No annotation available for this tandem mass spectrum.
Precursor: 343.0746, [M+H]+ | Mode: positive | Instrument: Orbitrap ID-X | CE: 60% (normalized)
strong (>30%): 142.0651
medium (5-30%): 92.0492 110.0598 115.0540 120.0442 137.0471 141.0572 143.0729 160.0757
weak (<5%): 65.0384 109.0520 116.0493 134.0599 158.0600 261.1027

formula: C17H14N2O4S
smiles: Cc1cc(S(=O)(=O)Nc2cccc(C(=O)O)c2)c2ncccc2c1
